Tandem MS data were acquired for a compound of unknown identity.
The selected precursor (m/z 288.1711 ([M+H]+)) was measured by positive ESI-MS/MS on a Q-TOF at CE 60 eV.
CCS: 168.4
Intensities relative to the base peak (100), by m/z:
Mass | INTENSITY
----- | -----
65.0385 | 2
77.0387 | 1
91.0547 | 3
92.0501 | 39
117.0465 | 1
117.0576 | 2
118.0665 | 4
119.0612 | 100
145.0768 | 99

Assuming [M+H]+, what neutral mass results? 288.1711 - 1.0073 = 287.1638 Da.
Q: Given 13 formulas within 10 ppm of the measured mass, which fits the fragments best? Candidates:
C9H21N9S -0.8 ppm, 60%
C7H23FN7O2P +1.2 ppm, 41%
C16H21N3O2 +1.6 ppm, 100%
C11H22ClN7 +4.5 ppm, 19%
C9H18FN9O +6.9 ppm, 61%
The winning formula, C16H21N3O2, shows a +1.6 ppm deviation and RDBE 8.
Peak-by-peak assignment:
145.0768 C9H9N2+, loss of C7H13NO2
119.0612 C7H7N2+, loss of C9H15NO2
118.0665 C8H8N+, loss of C8H14N2O2
92.0501 C6H6N+, loss of C10H16N2O2
It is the C16H21N3O2 compound drawn as Cc1cccn2cc(CNC(=O)C3CCCOC3C)nc12.
